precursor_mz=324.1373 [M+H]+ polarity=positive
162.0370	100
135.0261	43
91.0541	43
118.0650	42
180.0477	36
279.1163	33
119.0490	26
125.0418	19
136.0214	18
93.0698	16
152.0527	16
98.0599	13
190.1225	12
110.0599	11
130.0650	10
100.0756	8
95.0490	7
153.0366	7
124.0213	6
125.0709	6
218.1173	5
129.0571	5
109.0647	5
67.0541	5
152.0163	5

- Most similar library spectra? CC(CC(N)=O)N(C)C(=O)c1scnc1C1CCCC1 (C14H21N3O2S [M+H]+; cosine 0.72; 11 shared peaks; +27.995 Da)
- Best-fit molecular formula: C15H21N3O3S
- Which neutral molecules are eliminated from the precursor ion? CH3NO (formamide (or NH3 + CO)) to 279.1163
- Predicted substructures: amide, alcohol, piperidine, thiazole
- Give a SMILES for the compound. NC(=O)C1(O)CCN(C(=O)c2scnc2C2CCCC2)CC1
- Instrument: Orbitrap ID-X
- CE: NCE 60
